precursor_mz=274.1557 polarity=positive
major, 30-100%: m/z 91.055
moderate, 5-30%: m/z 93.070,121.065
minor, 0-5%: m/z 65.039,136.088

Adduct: [M+H]+
Formula: C15H19N3O2
Rdbe: 8
Smiles: COc1ccccc1CN(CCO)c1nccc(C)n1
Instrument: Bruker timsTOF Pro 2
Collision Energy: 40 eV
Ccs: 160.4
